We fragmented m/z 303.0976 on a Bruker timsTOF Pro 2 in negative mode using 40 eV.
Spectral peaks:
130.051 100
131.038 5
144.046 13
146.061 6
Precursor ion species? [M-H]-. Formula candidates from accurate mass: C10H17ClN6O3 (-0.6 ppm), C11H20F3O4P (-0.8 ppm), C15H16N2O5 (-3.4 ppm), C11H12N8O3 (+5.4 ppm), C8H14ClFN10 (-8.8 ppm); 50 CHNOPSFCl formulas within 10 ppm. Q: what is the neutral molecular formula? C15H16N2O5. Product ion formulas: 146.061 C9H8NO-, 144.046 C9H6NO-, 131.038 C8H5NO-, 130.051 C5H8NO3-. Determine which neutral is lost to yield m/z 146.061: C6H7NO4. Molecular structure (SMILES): O=C(O)C1CN(C(=O)CN2Cc3ccccc3C2=O)CCO1.
